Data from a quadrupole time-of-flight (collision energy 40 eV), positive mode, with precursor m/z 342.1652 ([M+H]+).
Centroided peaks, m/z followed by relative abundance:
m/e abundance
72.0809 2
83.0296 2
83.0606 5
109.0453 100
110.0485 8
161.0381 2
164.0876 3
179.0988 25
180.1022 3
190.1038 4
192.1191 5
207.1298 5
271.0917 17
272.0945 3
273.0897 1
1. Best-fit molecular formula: C16H24FN3O2S
2. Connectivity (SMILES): O=S(=O)(NC1CCN(Cc2ccccc2F)CC1)N1CCCC1
